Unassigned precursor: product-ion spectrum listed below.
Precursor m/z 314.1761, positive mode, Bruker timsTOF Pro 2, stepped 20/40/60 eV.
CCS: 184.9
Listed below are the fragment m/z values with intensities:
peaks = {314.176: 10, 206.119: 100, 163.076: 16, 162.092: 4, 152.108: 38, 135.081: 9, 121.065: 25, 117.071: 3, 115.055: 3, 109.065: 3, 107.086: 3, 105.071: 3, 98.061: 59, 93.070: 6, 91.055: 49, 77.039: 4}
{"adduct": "[M+H]+", "neutral_mass": "313.1678", "precursor_ion": "C19H24NO3+", "fragments": "206.119 C12H16NO2+; 163.076 C10H11O2+; 152.108 C9H14NO+; 135.081 C9H11O+; 121.065 C8H9O+; 98.061 C5H8NO+; 93.070 C7H9+; 91.055 C7H7+", "diagnostic_ions": "77.039 = phenyl", "formula": "C19H23NO3", "rdbe": "9", "groups": "amide, benzene ring", "smiles": "Cc1ccc(OCCNC(=O)CCOc2cccc(C)c2)cc1"}
